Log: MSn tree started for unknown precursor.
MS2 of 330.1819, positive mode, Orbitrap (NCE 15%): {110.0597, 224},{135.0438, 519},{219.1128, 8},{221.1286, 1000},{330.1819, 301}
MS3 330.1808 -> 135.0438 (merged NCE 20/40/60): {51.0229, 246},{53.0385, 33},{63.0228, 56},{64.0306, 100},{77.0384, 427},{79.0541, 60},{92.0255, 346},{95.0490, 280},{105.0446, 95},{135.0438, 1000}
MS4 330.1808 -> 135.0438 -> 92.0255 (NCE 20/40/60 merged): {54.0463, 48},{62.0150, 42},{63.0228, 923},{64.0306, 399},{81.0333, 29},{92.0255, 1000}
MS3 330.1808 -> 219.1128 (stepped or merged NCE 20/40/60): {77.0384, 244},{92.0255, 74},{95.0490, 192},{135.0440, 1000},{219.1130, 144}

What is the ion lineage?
C18H24N3O3+ -(C10H17N3O)-> C8H7O2+ -(C2H3O)-> C6H4O+
C18H24N3O3+ -(C6H9NO)-> C12H15N2O2+
{"adduct": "[M+H]+", "formula": "C18H23N3O3", "smiles": "O(C)c1ccccc1C(=O)N1CCN(Cc2c(C)noc2C)CC1"}
